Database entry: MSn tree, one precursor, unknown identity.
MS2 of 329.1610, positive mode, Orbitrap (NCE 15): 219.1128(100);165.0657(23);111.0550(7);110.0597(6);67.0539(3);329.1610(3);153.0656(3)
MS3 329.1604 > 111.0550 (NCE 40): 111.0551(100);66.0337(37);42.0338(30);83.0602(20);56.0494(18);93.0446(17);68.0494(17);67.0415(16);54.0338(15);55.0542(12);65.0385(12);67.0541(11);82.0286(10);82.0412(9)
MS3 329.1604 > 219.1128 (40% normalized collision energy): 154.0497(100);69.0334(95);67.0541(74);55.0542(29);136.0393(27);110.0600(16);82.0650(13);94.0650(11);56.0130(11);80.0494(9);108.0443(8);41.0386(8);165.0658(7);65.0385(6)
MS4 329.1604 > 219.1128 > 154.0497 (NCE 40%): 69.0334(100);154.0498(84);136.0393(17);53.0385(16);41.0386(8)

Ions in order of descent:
C17H21N4O3+ -(C12H14N2O2)-> C5H7N2O+
C17H21N4O3+ -(C5H6N2O)-> C12H15N2O2+
adduct: [M+H]+
formula: C17H20N4O3
smiles: Cc1ccc(OC2CCN(C(=O)c3cc(C4CC4)on3)CC2)nn1
